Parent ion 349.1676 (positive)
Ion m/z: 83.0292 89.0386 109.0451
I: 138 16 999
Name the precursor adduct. [M+H]+. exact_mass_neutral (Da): 348.1598. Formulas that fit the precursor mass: C17H21FN4O3 (+1.6 ppm), C13H25F4N2O2P (+3.9 ppm), C20H20N4O2 (+4.9 ppm), C18H30Cl2O2 (-5.6 ppm), C12H27F3N4S2 (-7.5 ppm); 60 CHNOPSFCl formulas within 10 ppm. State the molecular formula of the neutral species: C17H21FN4O3. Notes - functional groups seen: ester, amide, tertiary amine, benzene ring, pyrazole, aryl fluoride. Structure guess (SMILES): CCOC(=O)c1cnn(C)c1NC(=O)CN(C)Cc1ccc(F)cc1. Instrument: Bruker timsTOF Pro 2. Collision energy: 60 eV. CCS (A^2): 180.9.
